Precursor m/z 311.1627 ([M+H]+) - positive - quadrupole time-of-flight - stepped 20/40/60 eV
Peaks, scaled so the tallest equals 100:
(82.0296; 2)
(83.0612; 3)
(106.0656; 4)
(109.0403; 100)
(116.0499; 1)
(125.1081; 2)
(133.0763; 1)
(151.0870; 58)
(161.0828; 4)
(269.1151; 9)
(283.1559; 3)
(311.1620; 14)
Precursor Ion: C16H19N6O+
Fragments: 269.1151 C13H13N6O+; 151.0870 C8H11N2O+; 109.0403 C5H5N2O+
Formula: C16H18N6O
Smiles: n1c(C)c(C(=O)Nc2cccc(-c3cn[nH]n3)c2)cn1C(C)C
Name: 3-methyl-1-(propan-2-yl)-N-[3-(2H-1,2,3-triazol-4-yl)phenyl]-1H-pyrazole-4-carboxamide
